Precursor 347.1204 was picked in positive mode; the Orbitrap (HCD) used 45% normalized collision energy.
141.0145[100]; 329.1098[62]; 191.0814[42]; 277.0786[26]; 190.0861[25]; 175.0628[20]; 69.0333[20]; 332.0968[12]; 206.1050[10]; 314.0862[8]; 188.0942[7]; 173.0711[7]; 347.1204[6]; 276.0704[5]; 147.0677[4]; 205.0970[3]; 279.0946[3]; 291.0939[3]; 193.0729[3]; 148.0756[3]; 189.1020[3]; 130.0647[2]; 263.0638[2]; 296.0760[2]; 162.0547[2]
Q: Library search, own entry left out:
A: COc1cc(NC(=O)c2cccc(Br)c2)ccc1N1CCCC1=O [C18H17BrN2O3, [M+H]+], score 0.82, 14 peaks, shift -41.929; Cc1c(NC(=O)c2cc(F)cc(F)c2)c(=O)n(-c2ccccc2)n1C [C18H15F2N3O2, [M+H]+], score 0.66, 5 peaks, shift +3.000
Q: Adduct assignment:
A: [M+H]+
Q: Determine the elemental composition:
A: C18H16F2N2O3
Q: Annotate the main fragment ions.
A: 332.0968 C17H14F2N2O3+; 329.1098 C18H15F2N2O2+; 277.0786 C14H11F2N2O2+; 191.0814 C10H11N2O2+; 190.0861 C11H12NO2+; 175.0628 C10H9NO2+; 141.0145 C7H3F2O+; 69.0333 C4H5O+
Q: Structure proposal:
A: COc1ccc(NC(=O)c2c(F)cccc2F)cc1N1CCCC1=O
Q: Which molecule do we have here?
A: 2,6-difluoro-N-[4-methoxy-3-(2-oxopyrrolidin-1-yl)phenyl]benzamide
